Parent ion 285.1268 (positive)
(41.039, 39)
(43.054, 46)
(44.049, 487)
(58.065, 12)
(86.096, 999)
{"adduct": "[M+H]+", "neutral_mass": "284.1195", "formula": "C13H20N2O3S", "fragments": "86.096 C5H12N+; 44.049 C2H6N+; 43.054 C3H7+; 41.039 C3H5+", "smiles": "CCCNC(C)C(=O)Nc1c(C)csc1C(=O)OC", "name": "Articaine", "instrument": "Orbitrap ID-X", "collision_energy": "NCE 60%"}
